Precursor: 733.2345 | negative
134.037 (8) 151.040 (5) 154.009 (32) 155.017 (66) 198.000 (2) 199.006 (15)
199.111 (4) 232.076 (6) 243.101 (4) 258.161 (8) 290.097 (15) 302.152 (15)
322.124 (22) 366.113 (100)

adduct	[2M-H]-
neutral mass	367.1202
formula	C16H21N3O5S
precursor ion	C32H41N6O10S2-
fragments	232.076 C8H14N3O3S-; 155.017 C7H7O2S-; 154.009 C5H4N3OS-
groups	carboxylic acid; methoxy; sulfonamide; benzene ring; pyrazole
smiles	COCCn1nc(C)c(NS(=O)(=O)c2ccc(C(=O)O)cc2C)c1C
instrument	Bruker timsTOF Pro 2
collision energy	60 eV
ccs	254.3
